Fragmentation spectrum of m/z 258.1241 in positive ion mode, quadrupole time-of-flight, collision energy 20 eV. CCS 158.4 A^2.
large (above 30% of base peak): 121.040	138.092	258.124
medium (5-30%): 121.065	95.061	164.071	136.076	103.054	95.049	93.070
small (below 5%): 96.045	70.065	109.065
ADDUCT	[M+H]+
NEUTRAL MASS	257.1164
FORMULA	C14H15N3O2
RDBE	9
SMILES	O=C(Nc1ccncc1)N1CCCC1c1ccco1
NAME	2-(furan-2-yl)-N-(pyridin-4-yl)pyrrolidine-1-carboxamide
